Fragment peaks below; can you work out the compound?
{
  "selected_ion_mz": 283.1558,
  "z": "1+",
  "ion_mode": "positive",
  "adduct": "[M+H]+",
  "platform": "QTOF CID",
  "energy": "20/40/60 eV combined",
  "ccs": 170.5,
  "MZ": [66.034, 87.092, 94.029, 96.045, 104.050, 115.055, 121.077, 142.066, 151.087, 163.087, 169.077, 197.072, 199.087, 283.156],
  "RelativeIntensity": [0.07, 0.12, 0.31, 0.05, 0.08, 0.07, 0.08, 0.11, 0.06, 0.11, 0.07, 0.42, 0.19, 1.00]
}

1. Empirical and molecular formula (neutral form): C16H18N4O
2. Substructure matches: amide, secondary amine, benzene ring, piperazine, pyrimidine
3. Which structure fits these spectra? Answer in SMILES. Cc1nc(-c2ccccc2)ncc1C(=O)N1CCNCC1
